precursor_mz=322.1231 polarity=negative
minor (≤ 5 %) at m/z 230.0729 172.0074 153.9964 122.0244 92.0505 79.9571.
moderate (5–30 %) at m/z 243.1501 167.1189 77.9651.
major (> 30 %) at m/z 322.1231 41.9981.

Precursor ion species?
[M-H]-
Calc. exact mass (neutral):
323.1304
Give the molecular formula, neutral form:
C15H21N3O3S
Functional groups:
amide; secondary amine; sulfonamide; pyridine; piperidine
Write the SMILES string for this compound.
O=C(NS(=O)(=O)Cc1ccccn1)C1CC1C1CCNCC1
Instrument:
Orbitrap ID-X, MSn scans merged into one pseudo-MS2
Energy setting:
merged NCE 20/40/45/60
